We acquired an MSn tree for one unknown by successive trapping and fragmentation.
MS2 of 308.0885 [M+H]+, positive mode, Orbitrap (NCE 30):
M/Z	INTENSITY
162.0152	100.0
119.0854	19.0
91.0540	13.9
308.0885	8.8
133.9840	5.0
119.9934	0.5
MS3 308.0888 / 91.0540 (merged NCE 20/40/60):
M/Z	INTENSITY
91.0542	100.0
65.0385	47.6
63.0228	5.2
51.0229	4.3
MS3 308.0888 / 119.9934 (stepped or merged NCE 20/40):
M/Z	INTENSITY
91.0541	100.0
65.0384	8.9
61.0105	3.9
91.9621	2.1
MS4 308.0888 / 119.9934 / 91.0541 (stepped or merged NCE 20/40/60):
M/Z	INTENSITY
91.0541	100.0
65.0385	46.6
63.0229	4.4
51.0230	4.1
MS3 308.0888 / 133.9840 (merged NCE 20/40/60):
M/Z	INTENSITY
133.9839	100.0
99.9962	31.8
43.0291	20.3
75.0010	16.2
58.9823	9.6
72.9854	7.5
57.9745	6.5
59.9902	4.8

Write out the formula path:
C14H18N3OS2+, minus C7H11N3OS2 gives C7H7+
C14H18N3OS2+, minus C12H14O gives C2H4N3S2+
FORMULA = C14H17N3OS2
SMILES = CCSc1nnc(NC(=O)C(CC)c2ccccc2)s1
NAME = N-[5-(ethylsulfanyl)-1,3,4-thiadiazol-2-yl]-2-phenylbutanamide
